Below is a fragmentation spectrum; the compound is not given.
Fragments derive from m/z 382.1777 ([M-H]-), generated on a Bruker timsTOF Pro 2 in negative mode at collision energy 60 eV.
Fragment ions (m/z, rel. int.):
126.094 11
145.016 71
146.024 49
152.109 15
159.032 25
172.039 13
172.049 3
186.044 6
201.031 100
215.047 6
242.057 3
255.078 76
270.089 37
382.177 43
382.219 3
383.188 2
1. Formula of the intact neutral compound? C21H25N3O4
2. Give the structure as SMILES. O=C1NC(=O)c2cc(C(=O)N3CCC(NC(=O)C4CCCCC4)CC3)ccc21
